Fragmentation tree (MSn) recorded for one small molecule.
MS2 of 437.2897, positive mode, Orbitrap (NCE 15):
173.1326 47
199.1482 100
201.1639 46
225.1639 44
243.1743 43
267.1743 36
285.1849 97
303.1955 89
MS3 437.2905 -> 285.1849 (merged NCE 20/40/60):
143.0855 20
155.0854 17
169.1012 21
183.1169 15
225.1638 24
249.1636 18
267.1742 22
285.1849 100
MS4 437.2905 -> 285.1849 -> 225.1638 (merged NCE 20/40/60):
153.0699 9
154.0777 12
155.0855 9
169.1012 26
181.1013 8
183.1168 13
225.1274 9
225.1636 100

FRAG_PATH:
C25H41O6+ -(C6H16O4)-> C19H25O2+ -(C2H4O2)-> C17H21+
1. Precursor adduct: [M+H]+
2. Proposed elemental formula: C25H40O6
3. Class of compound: Organic acids and derivatives > Hydroxy acids and derivatives > Medium-chain hydroxy acids and derivatives
4. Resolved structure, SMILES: OC(CC(=O)O)CC(O)CCC1C(C)C=CC2=CC(C)CC(OC(=O)C(C)(C)CC)C21
5. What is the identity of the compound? Simvastatin acid
